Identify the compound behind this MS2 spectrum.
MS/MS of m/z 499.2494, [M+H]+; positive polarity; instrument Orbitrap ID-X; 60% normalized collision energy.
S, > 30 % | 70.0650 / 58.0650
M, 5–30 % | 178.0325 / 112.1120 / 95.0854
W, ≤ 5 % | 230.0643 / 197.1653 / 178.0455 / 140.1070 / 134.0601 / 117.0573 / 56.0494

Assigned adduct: [M+H]+. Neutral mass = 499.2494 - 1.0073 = 498.2421 Da.
Considering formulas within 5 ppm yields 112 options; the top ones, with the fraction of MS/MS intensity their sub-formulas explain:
C20H37F2N4O6P +0.5 ppm, 100%
C22H35FN6O4S -0.7 ppm, 100%
C15H35N10O7P -1.3 ppm, 100%
C25H34N6O3S +1.6 ppm, 100%
While C25H34N6O3S and C15H35N10O7P explain an equal share of the peaks, the assignment goes to C25H34N6O3S (+1.6 ppm, RDBE 12).
Sub-formulas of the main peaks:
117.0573 C8H7N+, loss of C17H28N5O3S
112.1120 C7H14N+, loss of C18H21N5O3S
95.0854 C7H11+, loss of C18H24N6O3S
70.0650 C4H8N+, loss of C21H27N5O3S; pyrrolinium (proline/pyrrolidine immonium)
58.0650 C3H8N+, loss of C22H27N5O3S
Correct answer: CNC(C)C(=O)NC(C(=O)N1CCCC1C(=O)Nc1snnc1-c1ccccc1)C1CCCCC1 with formula C25H34N6O3S
What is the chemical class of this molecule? Organic acids and derivatives > Carboxylic acids and derivatives > Amino acids, peptides, and analogues
